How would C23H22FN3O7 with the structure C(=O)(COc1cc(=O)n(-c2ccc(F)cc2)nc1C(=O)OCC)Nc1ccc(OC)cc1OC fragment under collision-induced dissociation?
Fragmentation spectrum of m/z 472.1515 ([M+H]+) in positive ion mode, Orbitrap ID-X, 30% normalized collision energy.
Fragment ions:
{[105.0695:13] [123.0350:14] [162.0543:12](C9H8NO2+) [163.0625:49](C9H9NO2+) [164.0702:71](C9H10NO2+) [166.0859:25](C9H12NO2+) [194.0807:83](C10H12NO3+) [214.0399:12] [216.0653:36] [241.0267:20] [247.0519:10](C12H8FN2O3+) [251.0457:13](C14H7N2O3+) [261.0876:21] [263.0457:33] [279.0780:35](C13H12FN2O4+) [382.1195:84](C20H17FN3O4+) [398.1147:100](C20H17FN3O5+) [414.1451:11](C21H21FN3O5+) [426.1092:100](C21H17FN3O6+)}
